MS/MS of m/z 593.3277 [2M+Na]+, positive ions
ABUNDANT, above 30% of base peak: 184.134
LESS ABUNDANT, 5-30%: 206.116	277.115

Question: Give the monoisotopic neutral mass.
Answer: 285.1689
Question: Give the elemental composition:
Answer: C13H23N3O4
Question: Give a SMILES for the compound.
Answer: CCOC(=O)C1CCCN(C(C)C(=O)NC(=O)NC)C1
Question: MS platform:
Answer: Bruker timsTOF Pro 2
Question: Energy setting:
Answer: 60 eV
Question: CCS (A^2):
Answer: 254.2
